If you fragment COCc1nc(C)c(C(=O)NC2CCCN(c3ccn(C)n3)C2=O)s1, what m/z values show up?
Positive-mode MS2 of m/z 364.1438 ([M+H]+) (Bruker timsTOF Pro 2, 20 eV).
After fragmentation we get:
```
[110.072,5]
[144.048,2]
[150.103,24]
[170.028,76]
[172.024,4]
[178.098,6]
[221.104,7]
[287.097,9]
[304.123,3]
[332.118,55]
[334.117,5]
[346.133,18]
[364.145,100]
```
Ion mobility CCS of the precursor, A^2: 190.5
